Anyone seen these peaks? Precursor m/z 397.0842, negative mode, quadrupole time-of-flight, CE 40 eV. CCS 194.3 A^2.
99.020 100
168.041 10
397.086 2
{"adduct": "[M-H]-", "candidate_formulas": "C17H20Cl2N4O3 (+0.6 ppm), C14H20ClF5O5 (-1.2 ppm), C11H14F4N8O2S (+4.6 ppm), C26H19ClS (+4.7 ppm), C17H25ClF2O2S2 (-9.5 ppm); 215 CHNOPSFCl formulas within 10 ppm", "formula": "C17H20Cl2N4O3", "fragments": "168.041 C6H6N3O3-, 99.020 C3H3N2O2-", "rdbe": "9", "smiles": "N1(C(=O)NCCN2C(=O)CNC2=O)CCC(c2c(Cl)cccc2Cl)CC1"}
